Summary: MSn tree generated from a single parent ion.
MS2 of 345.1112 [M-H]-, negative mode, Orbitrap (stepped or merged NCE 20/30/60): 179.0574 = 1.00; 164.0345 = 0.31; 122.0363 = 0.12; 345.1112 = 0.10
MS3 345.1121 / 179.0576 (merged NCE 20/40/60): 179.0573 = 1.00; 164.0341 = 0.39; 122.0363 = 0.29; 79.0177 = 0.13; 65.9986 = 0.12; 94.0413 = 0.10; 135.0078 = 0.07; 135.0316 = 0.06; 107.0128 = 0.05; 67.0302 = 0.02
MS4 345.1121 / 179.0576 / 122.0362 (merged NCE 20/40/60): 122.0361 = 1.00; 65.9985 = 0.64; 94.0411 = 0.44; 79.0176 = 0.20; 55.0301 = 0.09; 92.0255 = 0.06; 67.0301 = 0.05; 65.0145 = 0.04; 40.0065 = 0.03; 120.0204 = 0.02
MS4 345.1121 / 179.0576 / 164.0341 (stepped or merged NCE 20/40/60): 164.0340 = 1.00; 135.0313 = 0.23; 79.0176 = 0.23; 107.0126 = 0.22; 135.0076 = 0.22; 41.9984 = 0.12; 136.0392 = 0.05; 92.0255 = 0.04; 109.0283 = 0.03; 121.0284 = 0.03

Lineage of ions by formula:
C15H14FN6O3-, minus C8H7FN2O gives C7H7N4O2-, minus C2H3NO gives C5H4N3O-
C15H14FN6O3-, minus C8H7FN2O gives C7H7N4O2-, minus CH3 gives C6H4N4O2-
Q: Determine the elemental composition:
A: C15H15FN6O3
Q: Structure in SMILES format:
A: Cn1c(=O)c2c(ncn2CCC(=O)Nc2ccncc2F)n(C)c1=O
